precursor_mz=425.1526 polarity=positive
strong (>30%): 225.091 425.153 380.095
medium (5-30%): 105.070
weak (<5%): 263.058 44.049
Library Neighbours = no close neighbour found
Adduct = [M+H]+
Candidate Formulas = C22H26ClFO5 (+0.1 ppm), C23H24N2O4S (-0.8 ppm), C14H23F3N8S2 (+3.3 ppm); 110 CHNOPSFCl formulas within 5 ppm
Formula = C23H24N2O4S
Precursor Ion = C23H25N2O4S+
Fragments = 380.095 C21H18NO4S+; 225.091 C15H13O2+; 105.070 C8H9+
Smiles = CN(C)S(=O)(=O)c1ccc(NC(=O)c2ccc(OCCc3ccccc3)cc2)cc1
Name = N-{4-[(dimethylamino)sulfonyl]phenyl}-4-(2-phenylethoxy)benzamide
Instrument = Orbitrap ID-X
Collision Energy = NCE 20
